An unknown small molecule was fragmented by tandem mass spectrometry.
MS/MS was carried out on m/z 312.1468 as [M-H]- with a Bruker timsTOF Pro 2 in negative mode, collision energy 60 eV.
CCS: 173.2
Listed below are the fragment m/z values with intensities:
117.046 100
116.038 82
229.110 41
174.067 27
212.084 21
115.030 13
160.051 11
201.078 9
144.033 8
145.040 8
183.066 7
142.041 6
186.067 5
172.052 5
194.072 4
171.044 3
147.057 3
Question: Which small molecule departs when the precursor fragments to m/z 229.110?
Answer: C4H5NO
Question: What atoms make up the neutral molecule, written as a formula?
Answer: C16H19N5O2
Question: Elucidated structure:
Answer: O=C(NC1CC1)NC1CCN(C(=O)c2cccc3[nH]cnc23)C1
